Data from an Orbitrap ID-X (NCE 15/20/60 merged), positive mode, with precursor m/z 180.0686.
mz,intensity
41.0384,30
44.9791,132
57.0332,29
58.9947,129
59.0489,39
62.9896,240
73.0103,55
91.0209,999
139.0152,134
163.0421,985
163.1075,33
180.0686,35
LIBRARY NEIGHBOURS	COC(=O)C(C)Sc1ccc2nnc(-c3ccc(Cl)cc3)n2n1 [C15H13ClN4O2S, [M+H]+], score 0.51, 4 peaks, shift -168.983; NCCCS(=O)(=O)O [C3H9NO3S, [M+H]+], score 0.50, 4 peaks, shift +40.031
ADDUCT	[M+H]+
FORMULA	C6H13NO3S
FRAGMENTS	163.0421 C6H11O3S+; 91.0209 C3H7OS+; 73.0103 C3H5S+; 58.9947 C2H3S+; 44.9791 CHS+
NEUTRAL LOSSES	H3N (ammonia) to 163.0421
GROUPS	carboxylic acid; alcohol; primary amine; thioether
SMILES	NC(CSCCCO)C(=O)O
NAME	Fudosteine
